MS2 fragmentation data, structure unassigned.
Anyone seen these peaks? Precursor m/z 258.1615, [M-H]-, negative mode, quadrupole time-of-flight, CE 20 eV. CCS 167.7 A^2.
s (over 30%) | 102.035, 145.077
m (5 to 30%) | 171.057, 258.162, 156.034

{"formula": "C15H21N3O", "name": "1-[1-(3-cyanophenyl)ethyl]-3-(2-methylbutan-2-yl)urea", "smiles": "CCC(C)(C)NC(=O)NC(C)c1cccc(C#N)c1"}
